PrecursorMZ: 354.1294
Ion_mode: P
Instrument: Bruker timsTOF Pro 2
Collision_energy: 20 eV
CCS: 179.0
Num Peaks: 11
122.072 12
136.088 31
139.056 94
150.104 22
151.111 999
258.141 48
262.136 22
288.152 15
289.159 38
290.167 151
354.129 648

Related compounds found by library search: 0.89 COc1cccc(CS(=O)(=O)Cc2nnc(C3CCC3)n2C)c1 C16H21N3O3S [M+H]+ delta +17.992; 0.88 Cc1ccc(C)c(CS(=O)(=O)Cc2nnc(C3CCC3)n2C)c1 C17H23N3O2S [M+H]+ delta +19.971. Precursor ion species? [M+H]+. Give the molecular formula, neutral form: C16H20FN3O3S. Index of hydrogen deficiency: 8. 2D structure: COc1ccc(CS(=O)(=O)Cc2nnc(C3CCC3)n2C)cc1F.
